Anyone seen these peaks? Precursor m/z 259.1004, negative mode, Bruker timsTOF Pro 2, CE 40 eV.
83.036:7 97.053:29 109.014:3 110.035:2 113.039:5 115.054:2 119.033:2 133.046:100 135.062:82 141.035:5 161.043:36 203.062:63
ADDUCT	[M-H]-
NEUTRAL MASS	260.1073
FORMULA	C13H13FN4O
PRECURSOR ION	C13H12FN4O-
FRAGMENTS	161.043 C10H6FO-, 141.035 C10H5O-, 135.062 C9H8F-, 133.046 C9H6F-, 113.039 C9H5-, 83.036 C2H3N4-
SMILES	Cn1cnnc1NC(=O)C1CC1c1ccc(F)cc1
